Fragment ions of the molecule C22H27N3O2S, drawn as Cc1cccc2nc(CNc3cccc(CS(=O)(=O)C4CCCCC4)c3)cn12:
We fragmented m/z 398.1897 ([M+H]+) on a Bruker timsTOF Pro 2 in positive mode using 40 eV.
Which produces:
[251.142, 0.16]; [250.135, 0.16] C16H16N3+; [145.077, 1.00] C9H9N2+; [119.061, 0.02] C7H7N2+
